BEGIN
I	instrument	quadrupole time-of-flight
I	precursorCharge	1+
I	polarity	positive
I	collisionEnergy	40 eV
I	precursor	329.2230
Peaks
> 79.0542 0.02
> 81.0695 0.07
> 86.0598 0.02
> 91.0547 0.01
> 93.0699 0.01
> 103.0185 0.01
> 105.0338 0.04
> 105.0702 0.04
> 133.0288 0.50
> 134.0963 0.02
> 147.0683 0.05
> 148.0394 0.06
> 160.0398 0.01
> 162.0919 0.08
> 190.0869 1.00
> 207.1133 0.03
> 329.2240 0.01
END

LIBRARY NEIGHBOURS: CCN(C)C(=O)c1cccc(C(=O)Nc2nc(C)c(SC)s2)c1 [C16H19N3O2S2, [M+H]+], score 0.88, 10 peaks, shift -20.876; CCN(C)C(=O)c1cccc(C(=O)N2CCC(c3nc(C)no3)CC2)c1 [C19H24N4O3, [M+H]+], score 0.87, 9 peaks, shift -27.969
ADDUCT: [M+H]+
FORMULA: C20H28N2O2
DIAGNOSTIC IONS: 105.0338 = benzoyl
RDBE: 8
SMILES: CCN(C)C(=O)c1cccc(C(=O)N2CCCC2C2CCCC2)c1
